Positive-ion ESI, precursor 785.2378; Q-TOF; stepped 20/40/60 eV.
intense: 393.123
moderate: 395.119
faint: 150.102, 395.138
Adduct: [2M+H]+
Neutral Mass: 392.1154
Precursor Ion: C34H41N8O10S2+
Fragments: 393.123 C17H21N4O5S+
Formula: C17H20N4O5S
Rdbe: 10
Groups: lactam, sulfonamide, benzene ring, pyrazole
Smiles: Cn1nccc1N1CCCC(NS(=O)(=O)c2ccc3c(c2)OCCO3)C1=O
